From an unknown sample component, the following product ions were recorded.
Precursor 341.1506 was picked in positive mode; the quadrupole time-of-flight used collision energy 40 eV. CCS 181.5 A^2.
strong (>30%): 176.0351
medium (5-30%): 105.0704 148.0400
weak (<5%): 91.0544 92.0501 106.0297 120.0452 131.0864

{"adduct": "[M+H]+", "neutral_mass": "340.1423", "precursor_ion": "C19H21N2O4+", "fragments": "176.0351 C9H6NO3+; 148.0400 C8H6NO2+; 131.0864 C10H11+; 105.0704 C8H9+", "formula": "C19H20N2O4", "rdbe": "11", "groups": "amide, lactam, alcohol, benzene ring", "smiles": "Cc1ccccc1CC(CO)NC(=O)c1ccc2c(c1)OCC(=O)N2", "name": "N-[1-hydroxy-3-(2-methylphenyl)propan-2-yl]-3-oxo-3,4-dihydro-2H-1,4-benzoxazine-7-carboxamide"}
